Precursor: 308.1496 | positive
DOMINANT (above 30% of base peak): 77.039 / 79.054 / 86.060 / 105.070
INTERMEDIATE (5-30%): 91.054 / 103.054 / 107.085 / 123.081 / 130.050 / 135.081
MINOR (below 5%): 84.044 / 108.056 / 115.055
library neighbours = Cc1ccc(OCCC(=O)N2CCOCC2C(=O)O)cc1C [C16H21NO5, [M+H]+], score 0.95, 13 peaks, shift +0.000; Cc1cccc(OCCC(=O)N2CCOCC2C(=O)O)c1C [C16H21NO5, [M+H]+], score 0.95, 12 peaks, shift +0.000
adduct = [M+H]+
candidate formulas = C12H17F4N5 (+1.0 ppm), C16H21NO5 (+1.1 ppm), C17H22FNOS (+5.6 ppm), C12H22F5NS (+9.8 ppm); 26 CHNOPSFCl formulas within 10 ppm
formula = C16H21NO5
precursor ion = C16H22NO5+
groups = carboxylic acid; amide; benzene ring; morpholine
smiles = Cc1cc(C)cc(OCCC(=O)N2CCOCC2C(=O)O)c1
instrument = Bruker timsTOF Pro 2
collision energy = 60 eV
ccs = 177.6
